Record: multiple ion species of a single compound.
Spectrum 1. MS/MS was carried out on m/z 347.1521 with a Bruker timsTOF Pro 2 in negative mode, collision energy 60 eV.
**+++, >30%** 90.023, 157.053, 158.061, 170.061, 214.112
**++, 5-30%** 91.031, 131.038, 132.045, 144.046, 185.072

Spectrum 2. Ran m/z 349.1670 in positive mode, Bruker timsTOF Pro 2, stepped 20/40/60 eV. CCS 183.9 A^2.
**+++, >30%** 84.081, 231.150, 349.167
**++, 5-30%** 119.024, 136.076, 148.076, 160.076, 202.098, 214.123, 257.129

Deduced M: 348.1594 from 347.1521 as [M-H]-, 348.1597 from 349.1670 as [M+H]+.
Which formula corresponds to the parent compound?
C20H20N4O2
Fragment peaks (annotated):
from the [M+H]+ precursor, 257.129 C15H17N2O2+, 231.150 C14H19N2O+, 214.123 C14H16NO+, 202.098 C11H12N3O+, 84.081 C5H10N+
SMILES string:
COc1ccc2[nH]cc(C3CCN(C(=O)c4cc(C#N)c[nH]4)CC3)c2c1
